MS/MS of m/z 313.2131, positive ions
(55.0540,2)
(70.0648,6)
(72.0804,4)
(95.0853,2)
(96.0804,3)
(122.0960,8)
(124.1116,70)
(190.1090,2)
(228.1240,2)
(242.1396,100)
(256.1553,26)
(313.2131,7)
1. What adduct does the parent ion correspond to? [M+H]+
2. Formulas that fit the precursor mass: C9H28N8O2S (+0.7 ppm), C17H24N6 (-1.3 ppm), C19H27F3 (-2.1 ppm), C14H30F2N2OS (+3.6 ppm); 6 CHNOPSFCl formulas within 5 ppm
3. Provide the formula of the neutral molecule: C17H24N6
4. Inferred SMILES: Cc1cc(C)n(-c2ccc(NC3CCN(C4CC4)CC3)nn2)n1
5. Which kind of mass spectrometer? Orbitrap ID-X
6. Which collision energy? NCE 30
